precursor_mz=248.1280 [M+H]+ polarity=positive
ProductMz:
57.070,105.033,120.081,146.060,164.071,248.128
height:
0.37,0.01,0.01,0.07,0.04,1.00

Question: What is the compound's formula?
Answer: C14H17NO3
Question: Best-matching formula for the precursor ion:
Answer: C14H18NO3+
Question: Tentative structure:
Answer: CC(C)(C)C(=O)N1CCc2cc(C(=O)O)ccc21
Question: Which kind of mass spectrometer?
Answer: Orbitrap ID-X
Question: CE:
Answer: 20% (normalized)
